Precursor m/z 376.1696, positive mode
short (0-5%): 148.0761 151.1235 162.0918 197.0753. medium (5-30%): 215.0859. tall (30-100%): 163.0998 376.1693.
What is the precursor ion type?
[M+H]+
Possible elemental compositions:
C19H25N3O3S (+1.8 ppm), C11H24ClF2N7O3 (+6.9 ppm), C18H24F3NO4 (-9.1 ppm); 83 CHNOPSFCl formulas within 10 ppm
Best-fit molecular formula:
C19H25N3O3S
Annotated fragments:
197.0753 C9H13N2OS+, 163.0998 C10H13NO+, 162.0918 C10H12NO+, 151.1235 C9H15N2+
Neutral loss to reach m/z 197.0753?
C10H13NO2
Name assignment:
4-{[1-(cyclopropylmethyl)-2-ethyl-1H-imidazol-4-yl]sulfonyl}-6,8-dimethyl-3,4-dihydro-2H-1,4-benzoxazine
Enter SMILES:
CCc1nc(S(=O)(=O)N2CCOc3c(C)cc(C)cc32)cn1CC1CC1
Instrument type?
Bruker timsTOF Pro 2
Which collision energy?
20 eV
Collision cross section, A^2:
185.3
